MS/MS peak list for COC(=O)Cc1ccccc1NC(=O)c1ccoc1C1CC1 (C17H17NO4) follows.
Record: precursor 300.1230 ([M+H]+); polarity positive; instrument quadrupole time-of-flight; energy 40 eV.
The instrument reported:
mz,intensity,formula
77.0395,386,C6H5+
79.0551,400,C6H7+
107.0497,999,C7H7O+
135.0447,271,C8H7O2+
